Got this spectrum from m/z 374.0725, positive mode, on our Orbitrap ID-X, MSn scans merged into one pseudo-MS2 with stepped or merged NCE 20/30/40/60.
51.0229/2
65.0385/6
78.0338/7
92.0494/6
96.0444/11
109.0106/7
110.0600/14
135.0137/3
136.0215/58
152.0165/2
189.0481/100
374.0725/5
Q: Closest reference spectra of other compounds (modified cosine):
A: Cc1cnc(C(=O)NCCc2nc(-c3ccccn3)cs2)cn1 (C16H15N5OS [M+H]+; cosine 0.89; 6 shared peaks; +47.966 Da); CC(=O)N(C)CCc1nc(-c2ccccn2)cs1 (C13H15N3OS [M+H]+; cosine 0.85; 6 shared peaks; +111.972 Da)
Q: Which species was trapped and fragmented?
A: [M+H]+
Q: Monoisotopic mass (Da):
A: 373.0652
Q: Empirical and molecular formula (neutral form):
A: C18H16ClN3O2S
Q: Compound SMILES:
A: c1cccnc1-c1csc(CCNC(=O)c2cc(Cl)cc(OC)c2)n1
